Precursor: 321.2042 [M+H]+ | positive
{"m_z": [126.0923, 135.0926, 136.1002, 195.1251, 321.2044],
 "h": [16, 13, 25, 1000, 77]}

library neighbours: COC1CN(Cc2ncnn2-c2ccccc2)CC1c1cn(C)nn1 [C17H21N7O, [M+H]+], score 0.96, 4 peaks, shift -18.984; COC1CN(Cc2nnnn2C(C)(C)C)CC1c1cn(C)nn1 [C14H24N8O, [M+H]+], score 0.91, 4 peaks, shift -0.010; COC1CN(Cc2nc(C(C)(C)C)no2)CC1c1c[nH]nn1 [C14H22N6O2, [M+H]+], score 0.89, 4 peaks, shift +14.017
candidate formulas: C12H25FN6O3 (-0.9 ppm), C17H27F3O2 (+1.9 ppm), C15H24N6O2 (+2.7 ppm), C20H26F2O (+5.5 ppm), C12H28N6O2S (-7.9 ppm); 22 CHNOPSFCl formulas within 10 ppm
formula: C15H24N6O2
fragments: 195.1251 C9H15N4O+
smiles: COC1CN(Cc2nc(CC(C)C)no2)CC1c1cn(C)nn1
instrument: Bruker timsTOF Pro 2
collision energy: 20 eV
ccs: 179.8
